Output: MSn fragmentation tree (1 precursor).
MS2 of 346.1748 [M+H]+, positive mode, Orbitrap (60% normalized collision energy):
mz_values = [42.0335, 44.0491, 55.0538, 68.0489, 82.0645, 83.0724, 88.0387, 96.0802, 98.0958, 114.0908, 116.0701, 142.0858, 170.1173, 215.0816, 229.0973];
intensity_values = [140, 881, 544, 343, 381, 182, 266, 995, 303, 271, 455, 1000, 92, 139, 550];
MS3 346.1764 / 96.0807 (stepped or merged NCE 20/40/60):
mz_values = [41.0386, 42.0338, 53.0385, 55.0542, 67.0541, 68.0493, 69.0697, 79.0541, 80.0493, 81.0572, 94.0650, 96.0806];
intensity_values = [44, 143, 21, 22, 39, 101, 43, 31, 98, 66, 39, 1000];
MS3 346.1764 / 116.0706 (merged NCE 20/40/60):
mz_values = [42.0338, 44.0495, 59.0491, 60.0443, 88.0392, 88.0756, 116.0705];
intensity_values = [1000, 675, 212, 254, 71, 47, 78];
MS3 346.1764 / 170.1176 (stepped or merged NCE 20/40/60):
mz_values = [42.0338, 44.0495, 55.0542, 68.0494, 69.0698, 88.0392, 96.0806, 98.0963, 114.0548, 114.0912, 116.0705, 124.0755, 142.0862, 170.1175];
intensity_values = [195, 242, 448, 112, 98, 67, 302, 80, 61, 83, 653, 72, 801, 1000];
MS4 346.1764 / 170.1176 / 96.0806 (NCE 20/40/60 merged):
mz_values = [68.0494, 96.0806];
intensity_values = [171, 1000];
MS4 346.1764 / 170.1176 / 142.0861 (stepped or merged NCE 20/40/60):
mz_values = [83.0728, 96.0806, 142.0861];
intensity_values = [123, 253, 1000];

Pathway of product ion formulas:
C18H24N3O4+, minus C12H14N2O4 gives C6H10N+
C18H24N3O4+, minus C13H14N2O2 gives C5H10NO2+
C18H24N3O4+, minus C9H8N2O2 gives C9H16NO2+, minus C3H6O2 gives C6H10N+
C18H24N3O4+, minus C9H8N2O2 gives C9H16NO2+, minus C2H4 gives C7H12NO2+
Write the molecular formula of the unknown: C18H23N3O4. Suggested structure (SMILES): C1CC(N2CC(=O)N(c3ccccc3)C2=O)CCN1CC(=O)OCC. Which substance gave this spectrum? ethyl 2-(4-(2,4-dioxo-3-phenylimidazolidin-1-yl)piperidin-1-yl)acetate.
